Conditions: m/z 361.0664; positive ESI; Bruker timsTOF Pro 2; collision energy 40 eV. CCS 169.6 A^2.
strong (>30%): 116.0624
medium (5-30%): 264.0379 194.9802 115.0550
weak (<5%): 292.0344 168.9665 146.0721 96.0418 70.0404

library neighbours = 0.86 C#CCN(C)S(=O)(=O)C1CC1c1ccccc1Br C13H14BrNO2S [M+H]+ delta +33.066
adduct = [M+H]+
formula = C16H17BrN4O
fragments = 264.0379 C13H15BrN+; 194.9802 C9H8Br+; 116.0624 C9H8+; 115.0550 C9H7+
smiles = O=C(N1CCC(n2cncn2)C1)C1(c2ccc(Br)cc2)CC1
